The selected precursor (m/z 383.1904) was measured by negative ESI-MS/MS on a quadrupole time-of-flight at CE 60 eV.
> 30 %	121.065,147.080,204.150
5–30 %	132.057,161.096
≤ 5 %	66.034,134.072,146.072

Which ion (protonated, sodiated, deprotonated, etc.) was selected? [M+HCOO]-. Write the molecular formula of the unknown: C17H24F2N4O. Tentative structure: Cc1cc(NC(=O)NC2CC(F)(F)C2)cnc1N1CCCCC1C.
